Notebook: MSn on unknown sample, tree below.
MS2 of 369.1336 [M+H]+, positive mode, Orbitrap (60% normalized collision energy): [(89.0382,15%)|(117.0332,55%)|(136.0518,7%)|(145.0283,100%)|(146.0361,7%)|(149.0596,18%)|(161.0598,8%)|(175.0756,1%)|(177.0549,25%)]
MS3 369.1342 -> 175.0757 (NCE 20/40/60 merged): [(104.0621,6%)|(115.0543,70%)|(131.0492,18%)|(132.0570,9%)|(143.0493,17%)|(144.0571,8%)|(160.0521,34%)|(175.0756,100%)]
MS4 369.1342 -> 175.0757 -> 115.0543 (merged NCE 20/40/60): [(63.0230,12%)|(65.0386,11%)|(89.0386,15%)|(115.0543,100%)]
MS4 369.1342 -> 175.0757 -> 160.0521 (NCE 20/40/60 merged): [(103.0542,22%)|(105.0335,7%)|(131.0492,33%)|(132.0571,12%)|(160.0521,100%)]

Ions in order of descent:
C21H21O6+ -(C10H10O4)-> C11H11O2+ -(C2H4O2)-> C9H7+
C21H21O6+ -(C10H10O4)-> C11H11O2+ -(CH3)-> C10H8O2+
What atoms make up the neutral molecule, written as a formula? C21H20O6. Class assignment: Linear diarylheptanoids. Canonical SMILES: COc1cc(C=CC(=O)CC(=O)C=Cc2ccc(O)c(OC)c2)ccc1O. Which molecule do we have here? curcumin.
